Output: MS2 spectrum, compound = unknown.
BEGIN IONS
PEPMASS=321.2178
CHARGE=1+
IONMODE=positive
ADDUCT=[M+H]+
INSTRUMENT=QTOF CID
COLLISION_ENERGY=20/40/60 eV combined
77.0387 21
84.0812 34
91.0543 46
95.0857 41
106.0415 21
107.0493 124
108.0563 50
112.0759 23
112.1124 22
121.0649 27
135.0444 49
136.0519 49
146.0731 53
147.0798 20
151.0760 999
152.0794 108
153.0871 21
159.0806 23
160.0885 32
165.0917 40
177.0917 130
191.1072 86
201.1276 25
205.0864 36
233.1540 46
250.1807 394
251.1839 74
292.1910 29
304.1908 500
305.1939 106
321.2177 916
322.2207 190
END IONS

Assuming [M+H]+, what neutral mass results? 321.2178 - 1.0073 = 320.2105 Da.
Note: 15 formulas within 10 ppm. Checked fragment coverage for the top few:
C11H28N8OS -0.5 ppm, 71%
C18H28N2O3 +1.7 ppm, 83%
C13H29ClN6O +4.3 ppm, 72%
C12H29N6O2P +4.9 ppm, 38%
C11H25FN8O2 +6.5 ppm, 39%
Top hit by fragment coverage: C18H28N2O3 [+1.7 ppm, RDBE 6]
Which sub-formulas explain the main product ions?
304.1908 C18H26NO3+, loss of ammonia (H3N)
250.1807 C15H24NO2+, loss of C3H5NO
191.1072 C12H15O2+, loss of C6H14N2O
177.0917 C11H13O2+, loss of C7H16N2O
151.0760 C9H11O2+, loss of C9H18N2O
146.0731 C10H10O+, loss of C8H19N2O2
107.0493 C7H7O+, loss of C11H22N2O2; hydroxybenzyl
Substructures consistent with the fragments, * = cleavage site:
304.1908 *CCC(=O)N1CCCCC1CCc1ccc(OC)c(OC)c1
250.1807 *N1CCCCC1CCc1ccc(OC)c(OC)c1
191.1072 *CC(*)CCc1ccc(OC)c(OC)c1
177.0917 *C(*)CCc1ccc(OC)c(OC)c1
These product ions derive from c1c(CCC2CCCCN2C(=O)CCN)ccc(OC)c1OC, molecular formula C18H28N2O3.
